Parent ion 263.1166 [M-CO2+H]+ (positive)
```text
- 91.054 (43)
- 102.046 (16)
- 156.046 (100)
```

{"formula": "C18H14N2O3", "diagnostic_ions": "91.054 = benzyl/tropylium", "smiles": "O=C(NC(C(=O)O)c1ccccc1)c1cccc2cccnc12", "instrument": "Bruker timsTOF Pro 2", "collision_energy": "stepped 20/40/60 eV"}
